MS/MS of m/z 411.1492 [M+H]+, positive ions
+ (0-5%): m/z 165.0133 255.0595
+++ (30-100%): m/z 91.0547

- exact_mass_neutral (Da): 410.1413
- Assigned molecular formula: C21H22N4O3S
- Product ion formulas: 91.0547 C7H7+
- Can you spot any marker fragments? 91.0547 = benzyl/tropylium
- Groups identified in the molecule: amide, carbamate, benzene ring, piperidine, thiophene, pyrazole
- What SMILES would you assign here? Cc1nn(Cc2ccccc2)c2sc(C(=O)N3CCC4COC(=O)NC4C3)cc12
- Instrument: Bruker timsTOF Pro 2
- Collision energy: 60 eV
- CCS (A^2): 207.9
